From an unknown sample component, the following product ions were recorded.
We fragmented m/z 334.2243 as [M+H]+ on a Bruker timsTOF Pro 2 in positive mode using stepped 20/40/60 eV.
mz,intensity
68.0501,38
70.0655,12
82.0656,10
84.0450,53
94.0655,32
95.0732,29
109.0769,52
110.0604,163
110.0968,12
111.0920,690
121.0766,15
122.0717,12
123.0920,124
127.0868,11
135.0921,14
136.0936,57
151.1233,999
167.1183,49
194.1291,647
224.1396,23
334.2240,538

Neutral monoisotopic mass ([M+H]+): 334.2243 - 1.0073 = 333.2170 Da
Accurate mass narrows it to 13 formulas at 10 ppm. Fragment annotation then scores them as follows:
C17H27N5O2 +1.6 ppm, 98%
C14H28FN5O3 -1.8 ppm, 75%
C12H28ClN9 +4.2 ppm, 89%
C15H26F3N5 +9.0 ppm, 92%
C12H25F2N9 -9.2 ppm, 92%
Given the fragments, C17H27N5O2 is the most plausible formula (+1.6 ppm; RDBE 7).
Reading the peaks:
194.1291 C10H16N3O+, loss of C7H12N2O
151.1233 C9H15N2+, loss of C8H13N3O2
123.0920 C7H11N2+, loss of C10H17N3O2
111.0920 C6H11N2+, loss of C11H17N3O2
110.0604 C6H8NO+, loss of C11H20N4O
Portions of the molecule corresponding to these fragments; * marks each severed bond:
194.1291 *C(=O)NC(CC)c1c(C)nn(C)c1C
151.1233 *C(CC)c1c(C)nn(C)c1C
123.0920 *C(*)c1c(C)nn(C)c1C
111.0920 *c1c(C)nn(C)c1C
Assigned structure CCC(NC(=O)N(C)Cc1c(C)noc1C)c1c(C)nn(C)c1C; molecular formula C17H27N5O2.
